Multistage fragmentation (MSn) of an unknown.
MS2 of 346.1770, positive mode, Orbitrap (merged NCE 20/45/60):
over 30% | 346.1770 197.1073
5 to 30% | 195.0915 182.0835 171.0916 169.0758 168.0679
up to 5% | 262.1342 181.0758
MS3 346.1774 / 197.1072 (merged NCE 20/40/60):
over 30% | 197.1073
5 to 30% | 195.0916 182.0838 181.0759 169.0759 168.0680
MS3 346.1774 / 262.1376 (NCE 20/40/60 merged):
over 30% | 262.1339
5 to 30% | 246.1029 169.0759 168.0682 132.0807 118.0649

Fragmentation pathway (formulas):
C19H20N7+, minus C6H7N5 gives C13H13N2+
Adduct	[M+H]+
Formula	C19H19N7
Smiles	Cc1cc(N2CCC(c3ccc4cccnc4n3)CC2)n2ncnc2n1
